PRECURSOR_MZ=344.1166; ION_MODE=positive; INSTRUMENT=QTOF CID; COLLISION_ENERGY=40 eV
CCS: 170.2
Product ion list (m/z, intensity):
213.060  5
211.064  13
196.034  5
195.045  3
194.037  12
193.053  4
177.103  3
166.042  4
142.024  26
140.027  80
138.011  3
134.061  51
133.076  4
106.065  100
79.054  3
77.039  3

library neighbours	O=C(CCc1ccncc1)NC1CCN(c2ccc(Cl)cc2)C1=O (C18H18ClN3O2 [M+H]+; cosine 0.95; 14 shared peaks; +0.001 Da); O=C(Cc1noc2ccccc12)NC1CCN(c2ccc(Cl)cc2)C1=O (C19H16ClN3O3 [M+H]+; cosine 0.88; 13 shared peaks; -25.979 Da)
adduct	[M+H]+
candidate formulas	C9H20ClFN7O2P (+1.3 ppm), C18H18ClN3O2 (+1.7 ppm), C9H22N5O5PS (+4.1 ppm), C12H19F2NO8 (+4.2 ppm), C11H23ClFN5S2 (+7.5 ppm); 66 CHNOPSFCl formulas within 10 ppm
formula	C18H18ClN3O2
groups	amide; lactam; benzene ring; pyridine; aryl chloride
smiles	C1(NC(=O)CCc2ccncc2)CCN(c2cccc(Cl)c2)C1=O
name	N-[1-(3-chlorophenyl)-2-oxopyrrolidin-3-yl]-3-(pyridin-4-yl)propanamide
